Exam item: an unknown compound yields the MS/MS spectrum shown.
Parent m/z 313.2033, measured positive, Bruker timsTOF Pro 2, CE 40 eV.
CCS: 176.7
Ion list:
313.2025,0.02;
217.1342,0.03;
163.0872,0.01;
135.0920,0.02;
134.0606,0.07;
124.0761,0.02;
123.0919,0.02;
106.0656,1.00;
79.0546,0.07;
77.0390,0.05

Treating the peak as [M+H]+ leaves a neutral of 313.2033 - 1.0073 = 312.1960 Da.
Formula: C18H24N4O, +3.2 ppm, RDBE 9 (one of 18 candidates at 10 ppm).
Working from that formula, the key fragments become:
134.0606 C8H8NO+, loss of C10H17N3
106.0656 C7H8N+, loss of C11H17N3O
77.0390 C6H5+, loss of C12H20N4O
Rough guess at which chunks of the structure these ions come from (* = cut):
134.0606 *C(=O)c1cc(CC)ccn1
106.0656 *c1cc(CC)ccn1
We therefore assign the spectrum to C1CC(c2cnn(CC)c2)CCN1C(=O)c1cc(CC)ccn1, a compound of formula C18H24N4O.
